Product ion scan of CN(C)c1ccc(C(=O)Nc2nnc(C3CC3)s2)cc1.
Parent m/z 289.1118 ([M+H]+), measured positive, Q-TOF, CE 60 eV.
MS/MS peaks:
strong (>30%): 77.0386 [C6H5+] 79.0543 [C6H7+] 91.0543 [C7H7+] 105.0575 [C7H7N+] 106.0649 [C7H8N+] 120.0811 [C8H10N+] 134.0605 [C8H8NO+] 148.0762 [C9H10NO+]
medium (5-30%): 104.0496 [C7H6N+] 118.0659 [C8H8N+]
